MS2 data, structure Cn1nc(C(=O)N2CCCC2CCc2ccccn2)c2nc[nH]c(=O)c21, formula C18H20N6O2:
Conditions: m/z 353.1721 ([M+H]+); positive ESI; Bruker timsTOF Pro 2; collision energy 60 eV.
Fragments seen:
(93.0575, 18) (94.0400, 4) (106.0655, 4) (117.0577, 8) (118.0653, 10) (130.0659, 7) (131.0724, 4) (177.0416, 100)
Ion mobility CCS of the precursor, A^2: 185.8
